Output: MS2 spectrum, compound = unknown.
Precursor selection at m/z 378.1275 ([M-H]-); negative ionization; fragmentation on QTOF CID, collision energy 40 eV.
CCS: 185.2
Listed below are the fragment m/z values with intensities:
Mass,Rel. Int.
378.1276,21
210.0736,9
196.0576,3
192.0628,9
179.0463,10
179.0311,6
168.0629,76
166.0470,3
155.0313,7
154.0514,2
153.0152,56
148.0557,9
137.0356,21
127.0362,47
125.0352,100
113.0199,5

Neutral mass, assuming [M-H]-: 378.1275 + 1.0073 = 379.1348 Da.
Candidate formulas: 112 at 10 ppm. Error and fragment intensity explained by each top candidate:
C13H25N5O4S2 -0.1 ppm, 100%
C18H19F2N3O4 +1.1 ppm, 100%
C15H20F3N3O5 -1.9 ppm, 100%
Tie-break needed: C18H19F2N3O4 = C13H25N5O4S2 on fragment coverage. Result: C18H19F2N3O4 (+1.1 ppm, RDBE 10).
Consistent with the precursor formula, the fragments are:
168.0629 C9H8F2N-, loss of C9H10N2O4
153.0152 C8H3F2O-, loss of C10H15N3O3
137.0356 C6H5N2O2-, loss of C12H13F2NO2
127.0362 C7H5F2-, loss of C11H13N3O4
125.0352 C5H5N2O2-, loss of C13H13F2NO2
Fragment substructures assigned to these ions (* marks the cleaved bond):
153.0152 *OCC(*)c1cc(F)cc(F)c1
137.0356 *Cc1c(C)[nH]c(=O)[nH]c1=O
127.0362 *C(*)c1cc(F)cc(F)c1
125.0352 *c1c(C)[nH]c(=O)[nH]c1=O
Formula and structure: C18H19F2N3O4; Cc1[nH]c(=O)[nH]c(=O)c1CCC(=O)N1CCOCC1c1cc(F)cc(F)c1
